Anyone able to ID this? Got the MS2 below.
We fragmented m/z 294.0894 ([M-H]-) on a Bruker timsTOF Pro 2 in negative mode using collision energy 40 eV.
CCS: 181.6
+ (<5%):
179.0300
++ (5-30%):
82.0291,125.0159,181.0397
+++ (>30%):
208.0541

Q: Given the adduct [M-H]-, what is the neutral mass? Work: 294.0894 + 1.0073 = 295.0967 Da.
Formula: C15H18ClNO3, -2.9 ppm, RDBE 7 (one of 35 candidates at 10 ppm).
Candidate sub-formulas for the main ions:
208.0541 C11H11ClNO-, loss of C4H6O2
125.0159 C7H6Cl-, loss of C8H11NO3
82.0291 C4H4NO-, loss of C11H13ClO2
Substructure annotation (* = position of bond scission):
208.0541 *N(C(=O)c1ccc(C)c(Cl)c1)C1CC1
125.0159 *c1ccc(C)c(Cl)c1
82.0291 *C(=O)N(*)C1CC1
Record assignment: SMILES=Cc1ccc(C(=O)N(CC(C)C(=O)O)C2CC2)cc1Cl; formula=C15H18ClNO3
